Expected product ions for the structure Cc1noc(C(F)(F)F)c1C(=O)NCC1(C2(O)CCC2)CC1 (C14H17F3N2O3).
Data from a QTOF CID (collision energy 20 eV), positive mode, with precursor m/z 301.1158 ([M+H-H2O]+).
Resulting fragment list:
79.055|14 C6H7+;91.055|9 C7H7+;105.070|4 C8H9+;107.086|100 C8H11+;128.015|7;178.012|34 C6H3F3NO2+;195.038|6 C6H6F3N2O2+;301.117|8 C14H16F3N2O2+
CCS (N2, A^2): 159.8
